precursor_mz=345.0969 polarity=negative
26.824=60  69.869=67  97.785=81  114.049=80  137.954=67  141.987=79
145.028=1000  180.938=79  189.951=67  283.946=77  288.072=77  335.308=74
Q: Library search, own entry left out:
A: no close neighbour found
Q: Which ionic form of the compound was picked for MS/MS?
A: [M-H]-
Q: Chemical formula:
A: C17H13F3N4O
Q: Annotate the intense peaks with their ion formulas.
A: 145.028 C7H4F3-
Q: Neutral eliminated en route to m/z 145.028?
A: C10H8N4O
Q: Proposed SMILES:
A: [nH]1nc(-c2cccc(NC(=O)Cc3cc(F)c(F)cc3F)c2)nc1C
Q: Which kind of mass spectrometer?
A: Bruker timsTOF Pro 2
Q: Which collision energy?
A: 60 eV
Q: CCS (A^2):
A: 188.7
